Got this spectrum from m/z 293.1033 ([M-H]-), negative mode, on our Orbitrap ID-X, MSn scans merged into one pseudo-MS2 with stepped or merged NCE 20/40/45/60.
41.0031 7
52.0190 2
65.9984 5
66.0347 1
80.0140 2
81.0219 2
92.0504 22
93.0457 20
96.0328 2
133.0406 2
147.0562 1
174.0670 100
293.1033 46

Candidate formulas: C9H11FN10O (+1.5 ppm), C13H20F2O3S (+1.5 ppm), C10H19ClN4O4 (+3.7 ppm), C16H14N4O2 (-3.7 ppm), C8H16ClFN8O (-4.7 ppm); 17 CHNOPSFCl formulas within 5 ppm
Formula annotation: C16H14N4O2
Product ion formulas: 174.0670 C9H8N3O-, 92.0504 C6H6N-
Substance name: DMT1 blocker 1
Proposed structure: Cc1[nH]n(-c2ccccn2)c(=O)c1C(=O)Nc1ccccc1
